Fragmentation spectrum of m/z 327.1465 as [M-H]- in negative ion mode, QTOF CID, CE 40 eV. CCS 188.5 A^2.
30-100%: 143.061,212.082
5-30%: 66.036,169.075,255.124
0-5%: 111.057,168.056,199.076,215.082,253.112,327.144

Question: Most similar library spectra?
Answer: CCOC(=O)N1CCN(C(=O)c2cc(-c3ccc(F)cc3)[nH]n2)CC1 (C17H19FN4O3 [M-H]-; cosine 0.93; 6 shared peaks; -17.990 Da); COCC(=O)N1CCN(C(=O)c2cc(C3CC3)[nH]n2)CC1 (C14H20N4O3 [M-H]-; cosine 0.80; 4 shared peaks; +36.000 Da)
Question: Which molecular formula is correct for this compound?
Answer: C17H20N4O3
Question: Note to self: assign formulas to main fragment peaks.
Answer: 255.124 C14H15N4O-; 212.082 C12H10N3O-; 143.061 C9H7N2-; 66.036 C4H4N-
Question: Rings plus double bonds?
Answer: 10
Question: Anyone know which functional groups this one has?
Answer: amide, carbamate, benzene ring, piperazine, pyrazole
Question: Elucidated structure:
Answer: C1CN(C(=O)c2cc(-c3ccccc3)[nH]n2)CCN1C(=O)OCC
